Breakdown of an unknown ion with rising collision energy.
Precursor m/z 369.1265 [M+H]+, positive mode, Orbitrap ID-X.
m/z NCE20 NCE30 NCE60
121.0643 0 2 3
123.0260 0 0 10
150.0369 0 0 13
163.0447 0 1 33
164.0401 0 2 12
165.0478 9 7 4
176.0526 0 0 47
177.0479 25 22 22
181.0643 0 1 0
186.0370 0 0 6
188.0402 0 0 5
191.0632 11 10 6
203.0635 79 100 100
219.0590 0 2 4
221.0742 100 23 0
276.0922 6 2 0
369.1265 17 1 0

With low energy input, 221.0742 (C11H13N2OS+) is the prominent product ion; with high energy input, 203.0635 (C11H11N2S+) is.
1. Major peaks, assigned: 221.0742 C11H13N2OS+, 203.0635 C11H11N2S+, 191.0632 C10H11N2S+, 177.0479 C9H9N2S+, 176.0526 C10H10NS+, 164.0401 C8H8N2S+, 150.0369 C8H8NS+
2. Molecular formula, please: C20H20N2O3S
3. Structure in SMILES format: Cc1cccc2sc(N3CC(OC(=O)C(C)Oc4ccccc4)C3)nc12
